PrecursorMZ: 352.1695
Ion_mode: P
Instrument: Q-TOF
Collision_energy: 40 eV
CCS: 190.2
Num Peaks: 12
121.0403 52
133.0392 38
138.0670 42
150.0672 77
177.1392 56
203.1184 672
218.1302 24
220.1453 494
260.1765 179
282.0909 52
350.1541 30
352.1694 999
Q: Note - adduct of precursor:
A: [M+H]+
Q: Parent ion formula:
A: C17H26N3O3S+
Q: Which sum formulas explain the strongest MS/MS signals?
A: 282.0909 C12H16N3O3S+; 260.1765 C15H22N3O+; 220.1453 C12H18N3O+; 203.1184 C12H15N2O+; 177.1392 C11H17N2+; 150.0672 C7H8N3O+; 133.0392 C7H5N2O+; 121.0403 C6H5N2O+
Q: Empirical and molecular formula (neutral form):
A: C17H25N3O3S
Q: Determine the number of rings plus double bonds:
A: 7
Q: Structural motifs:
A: amide, aniline nitrogen, pyridine
Q: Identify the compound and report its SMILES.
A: CC1(NC(=O)c2ccc(N3CCCCCC3)nc2)CCS(=O)(=O)C1
